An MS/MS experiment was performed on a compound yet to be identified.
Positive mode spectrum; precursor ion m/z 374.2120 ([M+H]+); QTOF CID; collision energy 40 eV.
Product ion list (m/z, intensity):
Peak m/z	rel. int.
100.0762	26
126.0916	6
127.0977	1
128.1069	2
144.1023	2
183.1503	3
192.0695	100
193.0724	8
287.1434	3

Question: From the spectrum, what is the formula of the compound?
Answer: C17H31N3O4S
Question: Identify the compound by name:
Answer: (3aR,6aS)-1-[3-(morpholin-4-yl)propanesulfonyl]-hexahydrospiro[furo[3,4-b]pyrrole-3,4'-piperidine]
Question: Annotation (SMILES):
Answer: O=S(=O)(CCCN1CCOCC1)N1CC2(CCNCC2)C2COCC21
